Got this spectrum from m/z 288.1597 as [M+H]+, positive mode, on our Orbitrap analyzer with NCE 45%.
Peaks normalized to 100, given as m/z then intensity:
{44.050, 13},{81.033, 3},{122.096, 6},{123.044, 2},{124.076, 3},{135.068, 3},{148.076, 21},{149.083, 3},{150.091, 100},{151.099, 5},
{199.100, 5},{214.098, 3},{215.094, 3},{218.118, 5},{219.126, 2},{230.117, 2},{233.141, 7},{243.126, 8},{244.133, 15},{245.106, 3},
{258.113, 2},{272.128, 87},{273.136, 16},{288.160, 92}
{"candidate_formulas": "C8H23FN5O3P (+0.6 ppm), C17H21NO3 (+1.0 ppm), C10H21N7OS (-1.4 ppm), C11H22N5O2P (+4.6 ppm); 10 CHNOPSFCl formulas within 5 ppm", "formula": "C17H21NO3", "class": "Pyrrolidines / Phenylpyrrolidines", "smiles": "COc1ccc(C23CCC(=O)C=C2N(C)CC3)cc1OC", "name": "D7-Mesembrenone"}
